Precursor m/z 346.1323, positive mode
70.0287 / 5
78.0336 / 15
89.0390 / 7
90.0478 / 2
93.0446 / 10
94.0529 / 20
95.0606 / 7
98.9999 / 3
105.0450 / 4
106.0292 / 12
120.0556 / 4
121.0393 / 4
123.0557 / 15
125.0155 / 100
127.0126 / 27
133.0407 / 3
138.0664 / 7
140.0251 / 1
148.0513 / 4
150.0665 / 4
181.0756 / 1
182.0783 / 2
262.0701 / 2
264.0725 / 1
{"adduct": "[M+H]+", "candidate_formulas": "C18H20ClN3O2 (+1.8 ppm), C8H21ClFN9OS (-3.5 ppm), C14H24N3O3PS (-7.5 ppm), C23H20ClN (-9.9 ppm); 66 CHNOPSFCl formulas within 10 ppm", "formula": "C18H20ClN3O2", "precursor_ion": "C18H21ClN3O2+", "fragments": "138.0664 C6H8N3O+, 125.0155 C7H6Cl+, 123.0557 C6H7N2O+, 106.0292 C6H4NO+, 94.0529 C5H6N2+, 93.0446 C5H5N2+, 89.0390 C7H5+, 78.0336 C5H4N+", "diagnostic_ions": "125.0155 = chlorobenzyl", "rdbe": "10", "smiles": "CC(C)(C)C(=O)Nc1ccc(C(=O)NCc2ccc(Cl)cc2)cn1", "instrument": "Bruker timsTOF Pro 2", "collision_energy": "60 eV", "ccs": "197.3"}
